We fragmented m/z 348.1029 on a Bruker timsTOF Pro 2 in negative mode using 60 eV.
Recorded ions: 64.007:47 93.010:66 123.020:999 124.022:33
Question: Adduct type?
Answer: [M-H]-
Question: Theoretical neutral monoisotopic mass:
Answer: 349.1096
Question: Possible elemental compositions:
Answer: C12H22ClF2NO6 (-0.6 ppm), C8H21ClFN7O3S (+0.8 ppm), C16H19N3O4S (+1.6 ppm); 85 CHNOPSFCl formulas within 10 ppm
Question: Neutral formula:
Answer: C16H19N3O4S
Question: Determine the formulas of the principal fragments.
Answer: 123.020 C5H3N2O2-; 93.010 C4HN2O-; 64.007 C3N2-
Question: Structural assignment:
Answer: COC(=O)c1cn[nH]c1S(=O)(=O)N1CCCCc2cccc(C)c21
